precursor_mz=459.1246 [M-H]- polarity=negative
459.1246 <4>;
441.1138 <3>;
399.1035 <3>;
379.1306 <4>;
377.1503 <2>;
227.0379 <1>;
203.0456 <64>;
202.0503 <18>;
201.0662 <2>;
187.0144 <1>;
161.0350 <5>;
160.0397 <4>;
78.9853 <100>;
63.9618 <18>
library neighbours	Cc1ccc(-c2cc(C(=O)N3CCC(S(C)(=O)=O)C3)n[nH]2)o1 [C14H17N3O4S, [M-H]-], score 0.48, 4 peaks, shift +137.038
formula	C22H24N2O7S
precursor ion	C22H23N2O7S-
fragments	379.1306 C21H19N2O5-
class	Organoheterocyclic compounds > Isoindoles and derivatives > Isoindolines
groups	amide; imide; sulfone; methoxy; benzene ring
smiles	CCOc1cc(C(CS(C)(=O)=O)N2C(=O)c3cccc(NC(C)=O)c3C2=O)ccc1OC
name	Apremilast
instrument	Orbitrap ID-X
collision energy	NCE 30%
